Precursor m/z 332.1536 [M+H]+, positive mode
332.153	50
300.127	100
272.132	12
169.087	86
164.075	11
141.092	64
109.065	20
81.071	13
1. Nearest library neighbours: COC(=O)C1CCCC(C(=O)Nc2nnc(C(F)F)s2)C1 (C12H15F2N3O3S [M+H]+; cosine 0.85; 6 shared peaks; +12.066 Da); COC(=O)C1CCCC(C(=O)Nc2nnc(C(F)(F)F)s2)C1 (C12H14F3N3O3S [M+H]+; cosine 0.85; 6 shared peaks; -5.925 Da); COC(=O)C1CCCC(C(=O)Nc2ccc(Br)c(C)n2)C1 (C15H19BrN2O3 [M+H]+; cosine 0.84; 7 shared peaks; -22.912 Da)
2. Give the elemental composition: C15H25NO5S
3. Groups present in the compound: ester, amide, sulfone, methoxy
4. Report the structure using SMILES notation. C1CC(C(=O)OC)CCC1C(=O)N1CCC(C)S(=O)(=O)CC1
5. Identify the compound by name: methyl 4-(7-methyl-1,1-dioxo-1lambda6,4-thiazepane-4-carbonyl)cyclohexane-1-carboxylate
6. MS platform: Bruker timsTOF Pro 2
7. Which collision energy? 20 eV
8. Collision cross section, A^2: 173.6
